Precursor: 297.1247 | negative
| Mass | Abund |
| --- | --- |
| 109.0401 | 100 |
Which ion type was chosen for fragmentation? [M-H]-
What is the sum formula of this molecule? C17H18N2O3
What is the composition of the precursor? C17H17N2O3-
What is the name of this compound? N-(3-hydroxypyridin-2-yl)-2-phenyloxane-3-carboxamide
What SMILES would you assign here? O=C(Nc1ncccc1O)C1CCCOC1c1ccccc1
MS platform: Bruker timsTOF Pro 2
CE: 40 eV
CCS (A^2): 181.8
